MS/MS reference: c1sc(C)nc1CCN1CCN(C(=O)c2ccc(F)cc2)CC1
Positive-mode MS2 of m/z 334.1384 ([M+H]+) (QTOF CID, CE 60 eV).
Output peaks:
74.0156:50,
75.0232:111,
77.0390:50,
85.0108:45,
95.0299:856,
105.0340:27,
123.0249:999,
126.0383:51,
155.0264:35
Collision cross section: 181.2
